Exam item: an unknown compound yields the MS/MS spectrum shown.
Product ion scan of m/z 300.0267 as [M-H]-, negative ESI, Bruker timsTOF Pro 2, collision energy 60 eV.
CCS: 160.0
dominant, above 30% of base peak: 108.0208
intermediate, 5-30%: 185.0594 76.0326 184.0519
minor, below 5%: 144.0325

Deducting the [M-H]- adduct from the precursor gives 300.0267 + 1.0073 = 301.0340 Da.
Of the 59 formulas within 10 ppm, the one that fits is C11H9F2N3O3S (+2.4 ppm, RDBE 8).
Major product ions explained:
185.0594 C10H7N3O-, loss of CHF2O2S
184.0519 C10H6N3O-, loss of CH2F2O2S
108.0208 C4H2N3O-, loss of C7H6F2O2S
Putative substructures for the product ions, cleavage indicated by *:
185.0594 *c1ccc(C(=O)Nc2cc[nH]n2)cc1
184.0519 *c1ccc(C(=O)Nc2cc[nH]n2)cc1
108.0208 *C(=O)Nc1cc[nH]n1
Final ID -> O=C(Nc1cc[nH]n1)c1ccc(S(=O)(=O)C(F)F)cc1 | C11H9F2N3O3S
